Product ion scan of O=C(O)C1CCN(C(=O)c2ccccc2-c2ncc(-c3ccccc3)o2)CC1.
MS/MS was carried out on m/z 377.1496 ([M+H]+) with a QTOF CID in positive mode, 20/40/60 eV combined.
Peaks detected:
Abundant [> 30 %]: 248.0720 [C16H10NO2+]
Less abundant [5–30 %]: 104.0262 [C7H4O+],105.0341 [C7H5O+],377.1504 [C22H21N2O4+]
Low abundance [≤ 5 %]: 165.0712,193.0661,220.0766 [C15H10NO+],221.0618
CCS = 191.3
